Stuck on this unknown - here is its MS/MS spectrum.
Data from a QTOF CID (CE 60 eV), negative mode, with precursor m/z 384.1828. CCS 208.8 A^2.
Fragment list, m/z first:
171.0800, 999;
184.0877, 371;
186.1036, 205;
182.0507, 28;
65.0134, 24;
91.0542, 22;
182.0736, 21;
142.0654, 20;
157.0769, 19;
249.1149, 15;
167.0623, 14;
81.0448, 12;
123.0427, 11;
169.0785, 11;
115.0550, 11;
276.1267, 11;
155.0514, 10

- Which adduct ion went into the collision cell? [M-H]-
- Exact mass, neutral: 385.1903
- Write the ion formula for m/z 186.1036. C11H12N3-
- Which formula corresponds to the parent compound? C23H23N5O
- Total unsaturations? 15
- What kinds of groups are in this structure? amide; benzene ring; pyrazole
- Proposed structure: Cc1ccccc1-c1cc(NC(=O)c2cnn(Cc3ccccc3)c2C)n(C)n1
